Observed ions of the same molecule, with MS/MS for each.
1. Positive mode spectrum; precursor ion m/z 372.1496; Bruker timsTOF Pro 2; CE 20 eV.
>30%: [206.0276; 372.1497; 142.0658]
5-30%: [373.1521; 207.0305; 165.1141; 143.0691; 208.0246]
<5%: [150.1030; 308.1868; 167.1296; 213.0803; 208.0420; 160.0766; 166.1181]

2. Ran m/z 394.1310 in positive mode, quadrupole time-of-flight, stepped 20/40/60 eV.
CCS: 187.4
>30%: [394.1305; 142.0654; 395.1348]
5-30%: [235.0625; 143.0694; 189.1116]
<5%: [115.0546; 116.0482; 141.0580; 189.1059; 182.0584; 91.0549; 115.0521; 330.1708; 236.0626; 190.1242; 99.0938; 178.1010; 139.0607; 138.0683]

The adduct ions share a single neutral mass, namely 371.1423 from 372.1496 as [M+H]+; 371.1418 from 394.1310 as [M+Na]+.
Formula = C18H21N5O2S
Fragments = from the [M+Na]+ precursor, 235.0625 C8H12N4NaOS+, 189.1116 C8H14N4Na+, 142.0654 C10H8N+
Smiles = CCc1nc2n(n1)CCCC2NS(=O)(=O)Cc1cccc2cccnc12
